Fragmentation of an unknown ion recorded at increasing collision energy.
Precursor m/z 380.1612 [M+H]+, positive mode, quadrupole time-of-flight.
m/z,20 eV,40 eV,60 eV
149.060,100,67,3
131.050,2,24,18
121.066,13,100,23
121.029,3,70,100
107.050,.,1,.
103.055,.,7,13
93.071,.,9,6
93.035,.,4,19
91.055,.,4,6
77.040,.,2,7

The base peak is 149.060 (C9H9O2+) when the collision energy is low and 121.029 (C7H5O2+) when it is high.
Question: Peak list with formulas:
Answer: 149.060 C9H9O2+; 131.050 C9H7O+; 121.066 C8H9O+; 121.029 C7H5O2+; 103.055 C8H7+; 93.035 C6H5O+
Question: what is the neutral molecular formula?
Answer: C21H21N3O4
Question: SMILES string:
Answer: CCOc1ccccc1C(=O)N1CCOCC1c1nc(-c2ccccc2)no1
